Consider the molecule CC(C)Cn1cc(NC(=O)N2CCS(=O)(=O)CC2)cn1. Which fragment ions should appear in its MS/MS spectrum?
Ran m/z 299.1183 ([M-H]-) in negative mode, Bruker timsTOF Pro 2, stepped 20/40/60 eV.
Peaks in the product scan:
63.962 8 O2S-
134.028 100 C4H8NO2S-
164.082 17 C8H10N3O-
207.126 7 C10H15N4O-
299.117 4 C12H19N4O3S-
Ion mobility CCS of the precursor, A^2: 184.5
